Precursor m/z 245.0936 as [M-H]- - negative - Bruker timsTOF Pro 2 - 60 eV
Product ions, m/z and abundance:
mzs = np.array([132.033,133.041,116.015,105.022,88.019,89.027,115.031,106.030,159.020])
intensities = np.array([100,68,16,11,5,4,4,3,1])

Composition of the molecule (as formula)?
C13H14N2O3
What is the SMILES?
N#Cc1ccc(O)c(NC(=O)CC2CCCO2)c1
